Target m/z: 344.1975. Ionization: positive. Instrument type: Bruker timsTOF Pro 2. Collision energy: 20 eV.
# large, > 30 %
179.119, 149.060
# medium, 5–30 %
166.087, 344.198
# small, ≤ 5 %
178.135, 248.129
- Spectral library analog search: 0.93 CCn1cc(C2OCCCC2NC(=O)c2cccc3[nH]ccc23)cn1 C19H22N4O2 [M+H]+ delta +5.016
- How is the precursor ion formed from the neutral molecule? [M+H]+
- Possible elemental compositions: C19H25N3O3 (+1.8 ppm), C10H30N7O2PS (-5.0 ppm), C9H29N9OS2 (-10.0 ppm); 40 CHNOPSFCl formulas within 10 ppm
- So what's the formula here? C19H25N3O3
- Structure, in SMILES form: CCn1cc(C2OCCCC2NC(=O)c2ccc(C)cc2OC)cn1
